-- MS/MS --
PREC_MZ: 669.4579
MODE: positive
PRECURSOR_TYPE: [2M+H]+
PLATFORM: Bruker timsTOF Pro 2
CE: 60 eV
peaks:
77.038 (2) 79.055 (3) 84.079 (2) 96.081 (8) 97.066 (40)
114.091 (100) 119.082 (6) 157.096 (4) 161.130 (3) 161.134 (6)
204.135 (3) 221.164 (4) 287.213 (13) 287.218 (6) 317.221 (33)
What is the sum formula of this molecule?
C19H30N2O3
Functional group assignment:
alcohol; urea; benzene ring
SMILES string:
CCc1ccc(C(C)(C)CNC(=O)NCC2(O)CCOCC2)cc1
